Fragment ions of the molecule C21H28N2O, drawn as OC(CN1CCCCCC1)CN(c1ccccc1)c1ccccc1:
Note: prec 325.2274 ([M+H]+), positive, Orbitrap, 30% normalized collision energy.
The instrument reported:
+++ over 30%: 156.138 [C9H18NO+] 112.112 [C7H14N+] 325.229 [C21H29N2O+]. ++ 5 to 30%: 182.097 [C13H12N+] 208.112 [C15H14N+].
